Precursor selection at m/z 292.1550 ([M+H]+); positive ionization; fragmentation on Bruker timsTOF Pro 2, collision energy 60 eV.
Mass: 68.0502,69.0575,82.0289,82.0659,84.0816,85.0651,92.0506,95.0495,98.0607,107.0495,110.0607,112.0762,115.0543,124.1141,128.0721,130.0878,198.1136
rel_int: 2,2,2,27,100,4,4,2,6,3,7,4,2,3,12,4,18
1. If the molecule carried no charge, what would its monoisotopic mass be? 291.1471
2. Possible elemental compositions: C9H21N7O2S (-0.1 ppm), C16H21NO4 (+2.3 ppm), C16H22ClN3 (-8.6 ppm); 17 CHNOPSFCl formulas within 10 ppm
3. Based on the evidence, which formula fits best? C16H21NO4
4. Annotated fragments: 198.1136 C10H16NO3+, 128.0721 C6H10NO2+, 110.0607 C6H8NO+, 84.0816 C5H10N+, 82.0659 C5H8N+
5. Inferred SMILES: CC1(C(=O)O)CCN(C(=O)CCCOc2ccccc2)C1
6. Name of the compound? 3-methyl-1-(4-phenoxybutanoyl)pyrrolidine-3-carboxylic acid
